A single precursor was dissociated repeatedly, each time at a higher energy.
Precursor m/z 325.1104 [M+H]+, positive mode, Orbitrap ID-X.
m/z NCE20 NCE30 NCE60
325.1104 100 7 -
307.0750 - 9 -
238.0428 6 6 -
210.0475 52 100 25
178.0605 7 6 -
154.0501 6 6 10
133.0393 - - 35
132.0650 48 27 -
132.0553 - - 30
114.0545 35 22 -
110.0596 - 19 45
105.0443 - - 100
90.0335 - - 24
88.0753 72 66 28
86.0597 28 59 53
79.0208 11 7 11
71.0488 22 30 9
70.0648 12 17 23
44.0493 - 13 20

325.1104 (C14H15F2N4O3+) rules the low-energy spectrum, and 105.0443 (C6H5N2+) rules the high-energy one.
Fragments	210.0475 C9H6F2N3O+; 133.0393 C7H5N2O+; 132.0553 C7H6N3+; 114.0545 C5H8NO2+; 105.0443 C6H5N2+; 90.0335 C6H4N+; 88.0753 C4H10NO+; 86.0597 C4H8NO+
Formula	C14H14F2N4O3
Name	N-{4-[5-(difluoromethyl)-1,2,4-oxadiazol-3-yl]phenyl}-1,2-oxazinane-2-carboxamide
Smiles	O=C(Nc1ccc(-c2noc(C(F)F)n2)cc1)N1CCCCO1
